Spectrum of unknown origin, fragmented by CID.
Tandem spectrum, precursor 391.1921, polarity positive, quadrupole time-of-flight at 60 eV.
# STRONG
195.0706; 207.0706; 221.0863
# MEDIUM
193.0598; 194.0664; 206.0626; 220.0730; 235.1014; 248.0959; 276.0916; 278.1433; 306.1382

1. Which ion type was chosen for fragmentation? [M+H]+
2. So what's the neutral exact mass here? 390.1838
3. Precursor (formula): C18H27N6O2S+
4. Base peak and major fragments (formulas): 221.0863 C10H13N4S+, 207.0706 C9H11N4S+, 195.0706 C8H11N4S+
5. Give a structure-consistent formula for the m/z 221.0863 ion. C10H13N4S+
6. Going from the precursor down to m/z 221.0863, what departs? C8H14N2O2
7. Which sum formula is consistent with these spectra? C18H26N6O2S
8. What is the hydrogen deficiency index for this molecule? 9
9. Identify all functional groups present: lactam, aniline nitrogen, thioether, piperazine, pyrimidine
10. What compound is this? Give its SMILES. C1CN(c2nc(N3CCNC(=O)C3CC)nc3c2SCC3)C(CC)C(=O)N1
